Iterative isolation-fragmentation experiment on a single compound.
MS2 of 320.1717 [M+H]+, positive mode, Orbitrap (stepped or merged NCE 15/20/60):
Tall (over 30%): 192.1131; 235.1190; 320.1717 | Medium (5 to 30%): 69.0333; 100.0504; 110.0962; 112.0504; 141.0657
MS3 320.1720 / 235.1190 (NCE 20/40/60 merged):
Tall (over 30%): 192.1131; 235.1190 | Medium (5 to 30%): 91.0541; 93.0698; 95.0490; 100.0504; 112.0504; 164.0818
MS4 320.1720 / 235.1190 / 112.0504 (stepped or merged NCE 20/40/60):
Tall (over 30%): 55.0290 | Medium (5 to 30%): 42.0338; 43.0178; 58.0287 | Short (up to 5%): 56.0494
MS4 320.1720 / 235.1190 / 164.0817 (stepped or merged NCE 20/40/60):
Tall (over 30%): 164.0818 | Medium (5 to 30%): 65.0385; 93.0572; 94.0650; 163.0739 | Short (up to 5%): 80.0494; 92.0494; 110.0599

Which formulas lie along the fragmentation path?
C15H22N5O3+, minus C4H7NO gives C11H15N4O2+, minus C7H9NO gives C4H6N3O+
C15H22N5O3+, minus C4H7NO gives C11H15N4O2+, minus C3H5NO gives C8H10N3O+
1. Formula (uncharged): C15H21N5O3
2. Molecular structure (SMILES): Cn1c(C2C(C3CC3)CCN2C(=O)N2CCCC2=O)n[nH]c1=O
